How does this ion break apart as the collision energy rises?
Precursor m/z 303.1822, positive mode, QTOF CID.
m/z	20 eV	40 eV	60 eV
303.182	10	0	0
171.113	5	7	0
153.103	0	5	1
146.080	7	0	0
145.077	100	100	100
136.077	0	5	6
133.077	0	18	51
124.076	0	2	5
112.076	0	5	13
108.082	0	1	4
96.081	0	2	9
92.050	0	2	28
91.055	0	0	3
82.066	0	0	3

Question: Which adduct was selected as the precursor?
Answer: [M+H]+
Question: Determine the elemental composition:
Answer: C16H22N4O2
Question: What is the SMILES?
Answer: Cc1ccc2ncc(CN3CCCC(O)(CC(N)=O)C3)n2c1
